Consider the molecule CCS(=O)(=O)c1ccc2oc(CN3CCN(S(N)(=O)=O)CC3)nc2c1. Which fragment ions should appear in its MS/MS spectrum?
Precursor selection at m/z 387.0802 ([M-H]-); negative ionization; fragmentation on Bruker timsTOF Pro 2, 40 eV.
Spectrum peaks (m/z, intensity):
77.9657:13.1
78.9731:3.0
117.0223:23.7
133.0170:12.3
149.0371:3.8
170.9972:2.4
180.9840:22.3
199.0291:7.0
200.0381:14.1
210.0234:45.4
215.1058:10.3
235.0162:2.2
251.0461:2.5
265.0655:3.7
280.0760:100.0
308.1080:95.9
Ion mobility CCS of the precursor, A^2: 192.6
